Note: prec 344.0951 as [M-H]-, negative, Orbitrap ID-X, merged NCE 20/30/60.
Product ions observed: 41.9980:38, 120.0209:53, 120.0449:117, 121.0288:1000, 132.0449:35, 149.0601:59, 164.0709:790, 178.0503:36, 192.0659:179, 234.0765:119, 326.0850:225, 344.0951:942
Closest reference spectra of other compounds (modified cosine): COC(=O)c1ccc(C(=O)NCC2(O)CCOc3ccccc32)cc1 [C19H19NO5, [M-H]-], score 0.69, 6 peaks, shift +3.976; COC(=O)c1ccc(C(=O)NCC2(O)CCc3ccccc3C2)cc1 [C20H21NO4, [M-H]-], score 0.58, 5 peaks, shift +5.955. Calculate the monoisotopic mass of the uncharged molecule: 345.1035. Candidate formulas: C11H13F6N5O (-0.2 ppm), C11H22ClFN3O4P (+0.9 ppm), C13H26Cl2NO3P (-1.0 ppm), C18H19NO4S (-3.2 ppm); 38 CHNOPSFCl formulas within 5 ppm. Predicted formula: C18H19NO4S. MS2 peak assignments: 326.0850 C18H16NO3S-; 164.0709 C9H10NO2-; 121.0288 C7H5O2-. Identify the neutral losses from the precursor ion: H2O (water) to 326.0850. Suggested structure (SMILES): COC(=O)c1ccc(C(=O)NCC2(O)CCCc3sccc32)cc1.
